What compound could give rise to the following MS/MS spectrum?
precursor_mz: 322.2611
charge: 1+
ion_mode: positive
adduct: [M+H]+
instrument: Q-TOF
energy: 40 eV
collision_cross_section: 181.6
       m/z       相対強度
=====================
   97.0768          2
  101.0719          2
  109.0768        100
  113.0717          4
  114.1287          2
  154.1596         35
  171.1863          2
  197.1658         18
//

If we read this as [M+H]+, the neutral should be 322.2611 - 1.0073 = 321.2538 Da.
10 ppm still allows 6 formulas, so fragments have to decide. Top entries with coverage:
C14H32FN5O2 -0.6 ppm, 25%
C15H36N3O2P -2.1 ppm, 25%
C17H31N5O +3.0 ppm, 100%
C17H31N5O was retained as the molecular formula: +3.0 ppm, RDBE 5, best fragment agreement.
Main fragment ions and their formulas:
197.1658 C11H21N2O+, loss of C6H11N3
154.1596 C10H20N+, loss of C7H12N4O
113.0717 C5H9N2O+, loss of C12H23N3
109.0768 C6H9N2+, loss of C11H23N3O
Bond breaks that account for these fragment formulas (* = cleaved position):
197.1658 *C(=O)NC(C)CN1CC(C)CC(C)C1
154.1596 *C(C)CN1CC(C)CC(C)C1
113.0717 *CNC(=O)NC(C)C*
109.0768 *Cc1cnn(C)c1C
ID: Cc1c(CNC(=O)NC(C)CN2CC(C)CC(C)C2)cnn1C  FORMULA: C17H31N5O
